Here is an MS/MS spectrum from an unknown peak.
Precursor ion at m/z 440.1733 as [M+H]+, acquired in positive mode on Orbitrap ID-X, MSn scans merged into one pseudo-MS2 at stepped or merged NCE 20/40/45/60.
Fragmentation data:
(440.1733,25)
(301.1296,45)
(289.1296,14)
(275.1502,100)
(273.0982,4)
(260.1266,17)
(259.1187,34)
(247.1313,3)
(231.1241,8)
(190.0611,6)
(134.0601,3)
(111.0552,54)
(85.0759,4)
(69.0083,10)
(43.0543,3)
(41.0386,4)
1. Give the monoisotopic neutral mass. 439.1656
2. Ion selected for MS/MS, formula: C22H23FN5O4+
3. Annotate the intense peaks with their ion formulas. 301.1296 C15H17N4O3+, 275.1502 C14H19N4O2+, 259.1187 C13H15N4O2+
4. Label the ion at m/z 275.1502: C14H19N4O2+
5. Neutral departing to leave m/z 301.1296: C7H6FNO
6. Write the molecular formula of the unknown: C22H22FN5O4
7. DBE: 14
8. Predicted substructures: amide; methoxy; benzene ring; pyrimidine; aryl fluoride
9. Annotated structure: COc1cc2c(cc1OC)c1nc(CCC)nn1c(=O)n2CC(=O)Nc1ccc(F)cc1
